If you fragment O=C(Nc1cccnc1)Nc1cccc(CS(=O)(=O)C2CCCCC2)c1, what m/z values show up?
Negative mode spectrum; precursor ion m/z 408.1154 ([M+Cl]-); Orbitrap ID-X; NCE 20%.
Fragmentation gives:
mz=252.107 | h=61 | ion=C13H18NO2S-
mz=278.087 | h=100 | ion=C14H16NO3S-
mz=372.141 | h=96
